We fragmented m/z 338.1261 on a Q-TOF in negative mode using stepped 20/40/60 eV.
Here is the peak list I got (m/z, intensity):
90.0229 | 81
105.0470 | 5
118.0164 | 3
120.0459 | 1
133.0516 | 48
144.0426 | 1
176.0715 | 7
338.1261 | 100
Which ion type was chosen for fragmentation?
[M-H]-
Which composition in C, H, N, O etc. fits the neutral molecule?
C17H17N5O3
Give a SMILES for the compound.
Cn1nnc2cc(C(=O)NCc3ccc4c(c3)OCCCO4)cnc21
